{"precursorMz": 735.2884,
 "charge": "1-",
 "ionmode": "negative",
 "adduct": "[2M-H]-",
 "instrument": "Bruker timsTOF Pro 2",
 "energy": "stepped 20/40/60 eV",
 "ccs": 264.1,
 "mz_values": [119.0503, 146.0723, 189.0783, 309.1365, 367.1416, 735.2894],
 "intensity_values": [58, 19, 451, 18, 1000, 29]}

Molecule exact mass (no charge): 368.1485
What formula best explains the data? C19H20N4O4
Which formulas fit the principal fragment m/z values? 367.1416 C19H19N4O4-; 189.0783 C9H9N4O-; 119.0503 C8H7O-
Anyone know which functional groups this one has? carboxylic acid, amide, benzene ring, pyrazole, pyrimidine
Top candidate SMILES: c1(C(C)NC(=O)c2cnc3cc(C)nn3c2C)ccc(OCC(=O)O)cc1
